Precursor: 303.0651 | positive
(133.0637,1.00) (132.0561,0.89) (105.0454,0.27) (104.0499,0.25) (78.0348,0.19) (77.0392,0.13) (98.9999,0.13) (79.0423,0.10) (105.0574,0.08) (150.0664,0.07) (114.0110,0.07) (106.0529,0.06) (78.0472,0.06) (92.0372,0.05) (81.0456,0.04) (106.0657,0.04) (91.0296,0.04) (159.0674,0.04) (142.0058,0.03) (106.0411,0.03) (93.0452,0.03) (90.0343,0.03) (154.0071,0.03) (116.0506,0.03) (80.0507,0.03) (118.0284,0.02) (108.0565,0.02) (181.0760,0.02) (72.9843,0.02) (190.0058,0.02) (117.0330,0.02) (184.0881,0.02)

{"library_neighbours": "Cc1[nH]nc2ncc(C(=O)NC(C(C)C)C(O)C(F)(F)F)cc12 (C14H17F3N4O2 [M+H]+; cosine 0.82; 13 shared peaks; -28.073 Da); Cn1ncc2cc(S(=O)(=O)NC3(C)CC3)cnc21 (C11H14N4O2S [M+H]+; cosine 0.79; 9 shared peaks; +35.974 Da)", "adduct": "[M+H]+", "neutral_mass": "302.0571", "formula": "C14H11ClN4O2", "smiles": "Cc1[nH]nc2ncc(C(=O)Nc3cccc(Cl)c3O)cc12", "instrument": "Bruker timsTOF Pro 2", "collision_energy": "60 eV", "ccs": "173.2"}
